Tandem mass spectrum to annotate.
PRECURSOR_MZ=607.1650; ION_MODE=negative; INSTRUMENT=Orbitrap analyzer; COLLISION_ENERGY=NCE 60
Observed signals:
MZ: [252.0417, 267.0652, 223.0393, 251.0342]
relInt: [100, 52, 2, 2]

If [M+HCOO]- is correct, the neutral compound is 607.1650 - 44.9982 = 562.1668 Da.
Within 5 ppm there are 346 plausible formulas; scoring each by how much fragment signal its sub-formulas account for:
C24H30N6O6S2 0.0 ppm, 100%
C20H26F4N10OS2 -0.1 ppm, 100%
C27H33Cl2N4O3P +0.1 ppm, 100%
C27H24ClF5N6 -0.6 ppm, 100%
C27H30O13 -3.3 ppm, 100%
Tied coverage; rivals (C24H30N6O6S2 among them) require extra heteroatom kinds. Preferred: C27H30O13, -3.3 ppm, RDBE 13.
Consistent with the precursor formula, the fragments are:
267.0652 C16H11O4-, loss of C12H20O11
252.0417 C15H8O4-, loss of C13H23O11
Matched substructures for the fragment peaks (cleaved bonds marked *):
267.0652 *Oc1ccc2c(=O)c(-c3ccc(OC)cc3)coc2c1
252.0417 *Oc1ccc(-c2coc3cc(O*)ccc3c2=O)cc1
What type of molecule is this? Isoflavonoids / Isoflavonoid O-glycosides
Our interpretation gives Glycyroside (C27H30O13): COc1ccc(-c2coc3cc(OC4OC(CO)C(O)C(O)C4OC4OCC(O)(CO)C4O)ccc3c2=O)cc1
Isomeric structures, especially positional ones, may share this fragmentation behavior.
